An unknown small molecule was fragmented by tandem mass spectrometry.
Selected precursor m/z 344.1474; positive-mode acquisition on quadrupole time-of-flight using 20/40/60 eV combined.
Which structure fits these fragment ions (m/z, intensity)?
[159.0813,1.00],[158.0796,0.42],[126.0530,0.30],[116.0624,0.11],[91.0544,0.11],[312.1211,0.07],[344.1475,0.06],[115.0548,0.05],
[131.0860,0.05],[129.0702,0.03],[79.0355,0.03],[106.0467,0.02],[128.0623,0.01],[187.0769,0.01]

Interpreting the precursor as [M+H]+ gives M = 344.1474 - 1.0073, i.e. 343.1401 Da.
Of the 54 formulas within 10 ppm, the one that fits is C17H20F3NO3 (+1.7 ppm, RDBE 7).
Can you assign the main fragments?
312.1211 C16H17F3NO2+, loss of methanol (CH4O)
158.0796 C5H11F3NO+, loss of C12H10O2
131.0860 C10H11+, loss of C7H10F3NO3
129.0702 C10H9+, loss of C7H12F3NO3
126.0530 C4H7F3N+, loss of C13H14O3
116.0624 C9H8+, loss of C8H13F3NO3
115.0548 C9H7+, loss of C8H14F3NO3
This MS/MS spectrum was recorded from COCC(C)(NC(=O)Cc1coc2cc(C)c(C)cc12)C(F)(F)F, which has the formula C17H20F3NO3.
